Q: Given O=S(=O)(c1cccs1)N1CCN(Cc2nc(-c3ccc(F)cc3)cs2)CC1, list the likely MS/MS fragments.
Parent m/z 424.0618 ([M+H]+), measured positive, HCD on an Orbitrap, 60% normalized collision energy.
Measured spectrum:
strong (>30%): 152.009 97.076 [C5H9N2+] 97.011 245.041 [C9H13N2O2S2+] 192.028 [C10H7FNS+]
medium (5-30%): 138.995 56.049 [C3H6N+] 98.084 [C5H10N2+] 83.060 [C4H7N2+] 146.957 [C4H3O2S2+]
weak (<5%): 70.065 [C4H8N+] 82.052 [C4H6N2+] 68.049 [C4H6N+] 69.057 [C4H7N+]
